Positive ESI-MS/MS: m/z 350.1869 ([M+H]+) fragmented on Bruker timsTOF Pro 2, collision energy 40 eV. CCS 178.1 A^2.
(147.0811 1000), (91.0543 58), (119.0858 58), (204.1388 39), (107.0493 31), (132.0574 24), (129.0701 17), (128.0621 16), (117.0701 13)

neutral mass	349.1790
formula	C21H23N3O2
fragments	204.1388 C13H18NO+; 147.0811 C10H11O+; 119.0858 C9H11+; 107.0493 C7H7O+; 91.0543 C7H7+
smiles	c1(=O)[nH]c(CN(CC)CCc2ccc3c(c2)CCO3)nc2ccccc12
